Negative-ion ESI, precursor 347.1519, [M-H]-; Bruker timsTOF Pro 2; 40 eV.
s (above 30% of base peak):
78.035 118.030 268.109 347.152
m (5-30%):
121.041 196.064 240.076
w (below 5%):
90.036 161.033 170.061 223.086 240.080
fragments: 268.109 C15H14N3O2-, 240.076 C13H10N3O2-, 196.064 C12H8N2O-, 121.041 C6H5N2O-, 118.030 C7H4NO-, 90.036 C6H4N-, 78.035 C5H4N-
formula: C20H20N4O2
rdbe: 13
groups: amide, benzene ring, pyridine
smiles: Cc1ccc(CNC(=O)c2cccc(NC(=O)c3cccnc3)c2)n1C
